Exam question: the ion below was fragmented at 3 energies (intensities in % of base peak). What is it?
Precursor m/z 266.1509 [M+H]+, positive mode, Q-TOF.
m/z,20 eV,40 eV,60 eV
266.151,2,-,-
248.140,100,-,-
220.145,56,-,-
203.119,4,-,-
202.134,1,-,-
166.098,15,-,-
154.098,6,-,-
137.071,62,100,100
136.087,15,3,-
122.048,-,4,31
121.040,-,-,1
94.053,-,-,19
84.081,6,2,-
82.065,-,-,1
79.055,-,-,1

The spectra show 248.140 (C13H18N3O2+) as the strongest signal at low energy, with 137.071 (C7H9N2O+) taking its place at high energy.
Fragment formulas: 248.140 C13H18N3O2+; 220.145 C12H18N3O+; 166.098 C8H12N3O+; 137.071 C7H9N2O+; 136.087 C7H10N3+; 122.048 C6H6N2O+; 94.053 C5H6N2+
Formula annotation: C13H19N3O3
Give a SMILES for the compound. O=C(NCC1(C(=O)O)CCC1)c1cc(C(C)C)[nH]n1
